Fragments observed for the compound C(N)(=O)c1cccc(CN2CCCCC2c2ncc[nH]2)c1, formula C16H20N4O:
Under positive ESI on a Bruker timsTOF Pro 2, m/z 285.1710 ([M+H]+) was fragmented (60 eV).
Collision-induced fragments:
m_z <- c(77.0390, 79.0544, 92.0497, 106.0655, 116.0498, 134.0604)
rel <- c(218, 336, 66, 654, 100, 999)
CCS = 161.7
